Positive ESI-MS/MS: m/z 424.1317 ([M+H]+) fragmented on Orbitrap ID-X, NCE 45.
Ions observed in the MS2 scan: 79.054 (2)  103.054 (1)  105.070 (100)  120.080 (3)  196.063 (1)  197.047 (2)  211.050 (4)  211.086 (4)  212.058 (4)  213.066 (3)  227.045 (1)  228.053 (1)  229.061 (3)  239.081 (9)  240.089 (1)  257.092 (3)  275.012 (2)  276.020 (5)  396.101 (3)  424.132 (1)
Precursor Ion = C22H22N3O4S+
Fragments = 276.020 C12H8N2O4S+, 239.081 C14H11N2O2+, 105.070 C8H9+
Formula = C22H21N3O4S
Name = 11-ethyl-N-(3-methylbenzyl)-10-oxo-10,11-dihydropyrido[3,2-b][1,4]benzoxazepine-8-sulfonamide
Smiles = CCN1C(=O)c2cc(S(=O)(=O)NCc3cccc(C)c3)ccc2Oc2cccnc21
